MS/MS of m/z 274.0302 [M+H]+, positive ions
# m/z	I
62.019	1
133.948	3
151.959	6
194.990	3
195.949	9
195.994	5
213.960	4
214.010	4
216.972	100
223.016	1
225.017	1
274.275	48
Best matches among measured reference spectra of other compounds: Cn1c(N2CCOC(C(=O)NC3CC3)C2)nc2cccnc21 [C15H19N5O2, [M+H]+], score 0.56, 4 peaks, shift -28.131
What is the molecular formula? C11H12ClNO3S
MS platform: Orbitrap ID-X
Energy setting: NCE 20
